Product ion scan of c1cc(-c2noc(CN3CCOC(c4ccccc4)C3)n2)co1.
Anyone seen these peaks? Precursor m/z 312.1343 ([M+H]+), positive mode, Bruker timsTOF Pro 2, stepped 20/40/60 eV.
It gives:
# minor [≤ 5 %]
103.0547 [C8H7+], 128.0616 [C10H8+], 129.0698 [C10H9+], 164.0829 [C8H10N3O+], 174.0912 [C11H12NO+], 284.1393 [C16H18N3O2+]
# intermediate [5–30 %]
91.0547 [C7H7+], 105.0700 [C8H9+], 115.0545 [C9H7+], 117.0577 [C8H7N+], 117.0701 [C9H9+], 118.0658 [C8H8N+], 130.0656 [C9H8N+], 131.0737 [C9H9N+], 132.0802 [C9H10N+], 146.0965 [C10H12N+], 192.0766 [C9H10N3O2+], 312.1352 [C17H18N3O3+]
# dominant [> 30 %]
176.1073 [C11H14NO+]
Collision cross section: 172.2
